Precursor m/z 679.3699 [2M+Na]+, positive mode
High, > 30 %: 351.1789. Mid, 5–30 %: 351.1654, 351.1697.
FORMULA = C18H24N4O2
INSTRUMENT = Bruker timsTOF Pro 2
COLLISION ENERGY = 60 eV
CCS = 260.4
